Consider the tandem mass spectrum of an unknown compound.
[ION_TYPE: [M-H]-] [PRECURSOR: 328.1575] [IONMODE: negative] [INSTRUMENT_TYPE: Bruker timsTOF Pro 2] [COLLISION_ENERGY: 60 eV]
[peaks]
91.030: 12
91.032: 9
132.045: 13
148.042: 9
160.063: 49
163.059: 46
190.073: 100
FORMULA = C17H20FN5O
NAME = N-[2-(4-fluorophenyl)-2-methylpropyl]-5-(methoxymethyl)-[1,2,4]triazolo[1,5-a]pyrimidin-7-amine
SMILES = n1cnc2nc(COC)cc(NCC(C)(C)c3ccc(F)cc3)n12
